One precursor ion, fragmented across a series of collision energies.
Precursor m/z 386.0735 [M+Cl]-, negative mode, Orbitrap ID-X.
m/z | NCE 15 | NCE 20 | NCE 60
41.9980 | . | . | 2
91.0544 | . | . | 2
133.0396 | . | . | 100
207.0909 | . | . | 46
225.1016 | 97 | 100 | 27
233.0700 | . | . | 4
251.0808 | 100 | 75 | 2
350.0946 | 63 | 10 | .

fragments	133.0396 C7H5N2O-
formula	C19H17N3O2S
smiles	Cc1ccccc1C(=O)Nc1ccccc1NC(=O)Nc1cccs1
